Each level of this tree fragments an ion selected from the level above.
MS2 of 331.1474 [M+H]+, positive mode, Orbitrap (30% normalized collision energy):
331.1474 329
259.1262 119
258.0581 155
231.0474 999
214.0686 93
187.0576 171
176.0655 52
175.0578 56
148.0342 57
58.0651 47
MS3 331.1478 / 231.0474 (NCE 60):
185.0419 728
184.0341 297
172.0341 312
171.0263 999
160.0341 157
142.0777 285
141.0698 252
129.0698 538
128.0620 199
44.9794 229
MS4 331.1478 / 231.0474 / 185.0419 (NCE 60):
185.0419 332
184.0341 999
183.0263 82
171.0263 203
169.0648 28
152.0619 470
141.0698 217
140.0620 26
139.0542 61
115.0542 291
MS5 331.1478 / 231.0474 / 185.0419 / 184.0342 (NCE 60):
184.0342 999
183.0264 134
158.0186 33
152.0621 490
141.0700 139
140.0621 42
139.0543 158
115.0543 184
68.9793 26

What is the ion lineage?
C18H23N2O2S+, minus C5H12N2 gives C13H11O2S+, minus CH2O2 gives C12H9S+, minus H gives C12H8S+
Candidate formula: C18H22N2O2S. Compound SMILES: CCOC(=O)C(C#N)(CCN(C)C)c1csc2ccc(C)cc12. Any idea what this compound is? ethyl 2-cyano-4-(dimethylamino)-2-(5-methyl-1-benzothien-3-yl)butanoate.
